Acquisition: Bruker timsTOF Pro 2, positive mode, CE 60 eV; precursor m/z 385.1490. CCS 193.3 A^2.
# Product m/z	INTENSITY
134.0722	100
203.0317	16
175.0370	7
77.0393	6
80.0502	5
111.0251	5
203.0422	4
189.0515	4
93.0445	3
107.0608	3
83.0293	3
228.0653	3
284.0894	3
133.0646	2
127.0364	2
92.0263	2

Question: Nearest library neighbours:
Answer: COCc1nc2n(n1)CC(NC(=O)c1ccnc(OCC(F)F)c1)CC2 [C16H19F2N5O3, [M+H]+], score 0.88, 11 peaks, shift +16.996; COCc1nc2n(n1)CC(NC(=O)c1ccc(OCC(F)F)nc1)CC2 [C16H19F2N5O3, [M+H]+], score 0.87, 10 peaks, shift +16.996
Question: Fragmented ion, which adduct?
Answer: [M+H]+
Question: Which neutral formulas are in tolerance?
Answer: C12H25FN6O3S2 (+0.9 ppm), C9H21ClF4N8O2 (+1.3 ppm), C17H19F3N4O3 (+2.1 ppm), C15H16F4N8 (-4.4 ppm), C12H20N10O3S (-6.1 ppm); 120 CHNOPSFCl formulas within 10 ppm
Question: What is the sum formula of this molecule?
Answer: C17H19F3N4O3
Question: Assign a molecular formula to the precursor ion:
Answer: C17H20F3N4O3+
Question: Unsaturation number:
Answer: 9
Question: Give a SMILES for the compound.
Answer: COCc1nc2n(n1)CC(NC(=O)c1cccc(OCC(F)(F)F)c1)CC2
